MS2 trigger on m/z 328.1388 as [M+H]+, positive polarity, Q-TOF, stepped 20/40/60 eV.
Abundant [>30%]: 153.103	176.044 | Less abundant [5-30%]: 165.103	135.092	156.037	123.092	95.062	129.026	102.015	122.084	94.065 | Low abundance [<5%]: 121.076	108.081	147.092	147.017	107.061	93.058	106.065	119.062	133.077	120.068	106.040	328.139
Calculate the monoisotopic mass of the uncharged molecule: 327.1307
Precursor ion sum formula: C14H17F3N5O+
m/z 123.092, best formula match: C7H11N2+
Which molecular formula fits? C14H16F3N5O
Ring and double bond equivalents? 8
Molecular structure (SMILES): Cn1cc(C2OCCC2CNc2nccc(C(F)(F)F)n2)cn1
